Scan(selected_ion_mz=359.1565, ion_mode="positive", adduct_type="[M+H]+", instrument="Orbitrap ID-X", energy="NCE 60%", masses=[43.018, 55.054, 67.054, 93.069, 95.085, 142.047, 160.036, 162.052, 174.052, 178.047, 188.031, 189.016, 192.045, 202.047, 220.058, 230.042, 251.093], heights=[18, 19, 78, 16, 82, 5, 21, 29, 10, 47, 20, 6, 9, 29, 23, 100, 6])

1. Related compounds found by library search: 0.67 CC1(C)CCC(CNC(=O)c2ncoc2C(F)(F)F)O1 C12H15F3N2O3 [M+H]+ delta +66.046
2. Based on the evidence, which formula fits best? C17H21F3N2O3
3. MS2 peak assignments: 230.042 C10H7F3NO2+; 202.047 C9H7F3NO+; 188.031 C8H5F3NO+; 162.052 C7H7F3N+; 160.036 C7H5F3N+; 95.085 C7H11+; 67.054 C5H7+; 55.054 C4H7+
4. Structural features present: amide, alcohol, benzene ring, trifluoromethyl
5. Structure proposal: CC(=O)Nc1cc(C(=O)NC2CCC(CO)CC2)cc(C(F)(F)F)c1
